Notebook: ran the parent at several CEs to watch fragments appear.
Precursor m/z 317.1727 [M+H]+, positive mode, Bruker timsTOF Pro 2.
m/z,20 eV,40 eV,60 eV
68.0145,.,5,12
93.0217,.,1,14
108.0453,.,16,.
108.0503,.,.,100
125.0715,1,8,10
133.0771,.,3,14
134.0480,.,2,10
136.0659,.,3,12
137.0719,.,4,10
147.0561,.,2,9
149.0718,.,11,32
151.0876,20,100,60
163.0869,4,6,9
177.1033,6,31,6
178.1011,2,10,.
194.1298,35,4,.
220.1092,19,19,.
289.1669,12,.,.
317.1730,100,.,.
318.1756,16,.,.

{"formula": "C15H20N6O2", "smiles": "CCn1nncc1C(=O)N1CCN(c2cc(OC)ccn2)CC1"}
